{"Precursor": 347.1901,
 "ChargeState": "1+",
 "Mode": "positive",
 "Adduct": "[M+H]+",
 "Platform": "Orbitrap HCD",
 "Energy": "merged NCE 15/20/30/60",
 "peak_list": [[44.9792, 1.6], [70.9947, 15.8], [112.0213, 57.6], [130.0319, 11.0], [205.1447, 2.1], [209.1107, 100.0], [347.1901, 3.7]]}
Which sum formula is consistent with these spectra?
C18H26N4OS
Structure, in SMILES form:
Cc1nc(C)c(C)c(OCC2CCN(Cc3csc(C)n3)CC2)n1
